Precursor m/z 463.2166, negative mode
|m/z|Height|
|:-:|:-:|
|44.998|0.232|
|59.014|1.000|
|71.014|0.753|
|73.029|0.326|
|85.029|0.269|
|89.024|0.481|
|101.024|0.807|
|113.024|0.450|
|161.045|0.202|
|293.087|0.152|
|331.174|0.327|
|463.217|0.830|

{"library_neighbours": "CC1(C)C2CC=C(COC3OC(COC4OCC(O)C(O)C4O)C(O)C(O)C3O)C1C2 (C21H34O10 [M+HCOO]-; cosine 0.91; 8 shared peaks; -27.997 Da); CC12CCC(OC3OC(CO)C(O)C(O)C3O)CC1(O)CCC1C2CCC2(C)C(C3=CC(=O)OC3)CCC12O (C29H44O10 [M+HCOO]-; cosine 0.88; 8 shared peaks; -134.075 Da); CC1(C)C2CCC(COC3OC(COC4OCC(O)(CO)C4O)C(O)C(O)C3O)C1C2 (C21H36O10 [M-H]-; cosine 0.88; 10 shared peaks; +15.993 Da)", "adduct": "[M-H]-", "candidate_formulas": "C18H36N6O4S2 (-0.1 ppm), C21H36O11 (-4.1 ppm), C16H27F3N10O3 (+4.1 ppm), C22H41Cl2F3S (-4.2 ppm); 92 CHNOPSFCl formulas within 5 ppm", "formula": "C21H36O11", "fragments": "113.024 C5H5O3-, 101.024 C4H5O3-, 89.024 C3H5O3-, 71.014 C3H3O2-, 59.014 C2H3O2-", "diagnostic_ions": "113.024 = hexuronic-acid or hexose ring fragment; 59.014 = acetate or sugar cross-ring ion", "class": "Carbohydrates and carbohydrate conjugates", "groups": "alcohol, glycoside", "smiles": "CC12CCC(C(OC3OC(COC4OCC(O)(CO)C4O)C(O)C(O)C3O)C1)C(C)(C)O2", "instrument": "Orbitrap ID-X", "collision_energy": "NCE 20/45/60 merged"}
